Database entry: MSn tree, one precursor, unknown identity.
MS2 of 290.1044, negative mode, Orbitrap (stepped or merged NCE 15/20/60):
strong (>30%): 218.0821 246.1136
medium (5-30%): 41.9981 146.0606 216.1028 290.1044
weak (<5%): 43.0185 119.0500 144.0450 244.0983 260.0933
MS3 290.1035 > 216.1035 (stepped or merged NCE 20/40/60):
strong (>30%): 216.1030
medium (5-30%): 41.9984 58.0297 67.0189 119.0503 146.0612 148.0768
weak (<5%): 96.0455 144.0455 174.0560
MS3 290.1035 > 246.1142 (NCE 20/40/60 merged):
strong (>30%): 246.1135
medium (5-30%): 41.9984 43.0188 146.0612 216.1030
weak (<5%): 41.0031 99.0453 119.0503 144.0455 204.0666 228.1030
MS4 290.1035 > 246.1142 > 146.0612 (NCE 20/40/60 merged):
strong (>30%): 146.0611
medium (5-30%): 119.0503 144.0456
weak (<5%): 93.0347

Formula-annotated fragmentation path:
C15H16NO5- -(C2H2O3)-> C13H14NO2-
C15H16NO5- -(CO2)-> C14H16NO3- -(C5H8O2)-> C9H8NO-
Adduct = [M-H]-
Formula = C15H17NO5
Smiles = O=C(NC(C(=O)O)c1ccc2c(c1)CCO2)C1CCCO1
